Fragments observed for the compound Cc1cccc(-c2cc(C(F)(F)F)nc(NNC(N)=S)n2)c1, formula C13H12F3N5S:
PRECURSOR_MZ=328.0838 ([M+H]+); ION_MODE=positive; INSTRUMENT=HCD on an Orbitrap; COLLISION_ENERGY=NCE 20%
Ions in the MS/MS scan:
m/e	I(rel)	ion
253.0819	0.22	C12H10F3N3+
254.0897	0.05	C12H11F3N3+
269.1006	1.00	C12H12F3N4+
311.0569	0.44	C13H10F3N4S+
328.0835	0.18	C13H13F3N5S+
